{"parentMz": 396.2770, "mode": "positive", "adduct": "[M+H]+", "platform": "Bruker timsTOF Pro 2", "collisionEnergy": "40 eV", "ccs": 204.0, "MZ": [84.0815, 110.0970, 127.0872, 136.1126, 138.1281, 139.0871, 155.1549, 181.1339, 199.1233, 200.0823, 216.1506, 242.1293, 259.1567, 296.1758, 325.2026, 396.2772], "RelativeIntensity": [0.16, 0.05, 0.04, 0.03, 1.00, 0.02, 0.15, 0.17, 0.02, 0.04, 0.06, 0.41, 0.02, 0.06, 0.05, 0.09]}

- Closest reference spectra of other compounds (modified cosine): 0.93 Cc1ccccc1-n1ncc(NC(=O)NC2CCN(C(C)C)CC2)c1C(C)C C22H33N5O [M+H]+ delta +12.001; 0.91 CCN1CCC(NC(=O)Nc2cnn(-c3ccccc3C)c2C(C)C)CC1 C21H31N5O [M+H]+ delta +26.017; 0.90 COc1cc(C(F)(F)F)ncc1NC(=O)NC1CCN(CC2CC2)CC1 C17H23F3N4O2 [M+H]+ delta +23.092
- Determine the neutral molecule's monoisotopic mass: 395.2685
- Possible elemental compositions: C17H35F2N5O3 (-2.7 ppm), C23H33N5O (+3.1 ppm), C19H38FNO6 (+3.6 ppm), C19H39ClFN3O2 (-4.5 ppm), C20H37N5OS (-5.5 ppm); 25 CHNOPSFCl formulas within 10 ppm
- Which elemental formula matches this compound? C23H33N5O
- Peak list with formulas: 242.1293 C14H16N3O+; 181.1339 C10H17N2O+; 138.1281 C9H16N+
- Which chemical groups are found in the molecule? tertiary amine; urea; benzene ring; piperidine; pyrazole
- Resolved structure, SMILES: Cc1ccccc1-n1ncc(NC(=O)NC2CCN(CC3CC3)CC2)c1C(C)C
- Best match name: 1-[1-(cyclopropylmethyl)piperidin-4-yl]-3-[1-(2-methylphenyl)-5-(propan-2-yl)-1H-pyrazol-4-yl]urea
